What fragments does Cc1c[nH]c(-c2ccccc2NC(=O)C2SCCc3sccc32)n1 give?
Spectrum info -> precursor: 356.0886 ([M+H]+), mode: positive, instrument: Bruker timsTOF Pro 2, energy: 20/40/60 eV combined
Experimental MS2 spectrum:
111.0270 66 C6H7S+
121.0113 254 C7H5S+
122.0188 199 C7H6S+
154.9989 999 C7H7S2+
157.0766 58 C10H9N2+
174.1032 555 C10H12N3+
200.0826 30 C11H10N3O+
356.0895 439 C18H18N3OS2+
CCS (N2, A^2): 179.7
